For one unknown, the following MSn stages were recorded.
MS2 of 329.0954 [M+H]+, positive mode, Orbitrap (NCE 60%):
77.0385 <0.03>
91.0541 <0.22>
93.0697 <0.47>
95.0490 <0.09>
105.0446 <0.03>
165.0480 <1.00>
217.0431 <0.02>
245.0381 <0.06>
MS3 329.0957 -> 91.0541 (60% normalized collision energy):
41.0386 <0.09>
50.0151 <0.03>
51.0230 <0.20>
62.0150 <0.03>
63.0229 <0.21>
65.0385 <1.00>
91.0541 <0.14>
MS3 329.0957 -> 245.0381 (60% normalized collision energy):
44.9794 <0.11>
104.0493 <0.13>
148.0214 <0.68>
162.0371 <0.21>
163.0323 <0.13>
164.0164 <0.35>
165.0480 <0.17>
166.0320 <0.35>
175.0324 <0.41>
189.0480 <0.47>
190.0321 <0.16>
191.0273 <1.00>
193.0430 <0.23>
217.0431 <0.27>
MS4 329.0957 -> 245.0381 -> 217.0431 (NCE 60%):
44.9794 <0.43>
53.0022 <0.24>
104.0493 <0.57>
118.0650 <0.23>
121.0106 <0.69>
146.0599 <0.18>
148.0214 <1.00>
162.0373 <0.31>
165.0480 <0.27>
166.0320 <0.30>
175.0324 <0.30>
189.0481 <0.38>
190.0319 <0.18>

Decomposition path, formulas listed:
C17H17N2O3S+ -(C10H10N2O3S)-> C7H7+
C17H17N2O3S+ -(C5H8O)-> C12H9N2O2S+ -(CO)-> C11H9N2OS+
1. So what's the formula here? C17H16N2O3S
2. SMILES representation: Cc1ccc2nc(NC(=O)C3C4CC5OC(=O)C3C5C4)sc2c1
